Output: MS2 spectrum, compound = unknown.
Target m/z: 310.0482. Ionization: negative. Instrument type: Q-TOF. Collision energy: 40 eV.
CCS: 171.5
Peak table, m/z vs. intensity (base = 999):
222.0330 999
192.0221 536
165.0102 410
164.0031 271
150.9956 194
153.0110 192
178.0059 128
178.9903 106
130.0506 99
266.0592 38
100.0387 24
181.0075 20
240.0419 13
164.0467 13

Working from [M-H]-: M = 310.0482 + 1.0073 = 311.0555 Da.
67 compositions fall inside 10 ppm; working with C14H14ClNO5 (-1.8 ppm; RDBE 8).
Consistent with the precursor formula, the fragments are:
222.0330 C11H9ClNO2-, loss of C3H4O3
192.0221 C10H7ClNO-, loss of C4H6O4
178.0059 C9H5ClNO-, loss of C5H8O4
165.0102 C9H6ClO-, loss of C5H7NO4
164.0031 C9H5ClO-, loss of C5H8NO4
153.0110 C8H6ClO-, loss of C6H7NO4
150.9956 C8H4ClO-, loss of C6H9NO4
Proposed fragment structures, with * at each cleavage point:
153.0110 *C1Cc2cc(Cl)ccc2O1
150.9956 *C1Cc2cc(Cl)ccc2O1
The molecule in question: 4-(5-chloro-2,3-dihydro-1-benzofuran-2-carbonyl)morpholine-2-carboxylic acid (C14H14ClNO5), SMILES O=C(O)C1CN(C(=O)C2Cc3cc(Cl)ccc3O2)CCO1.
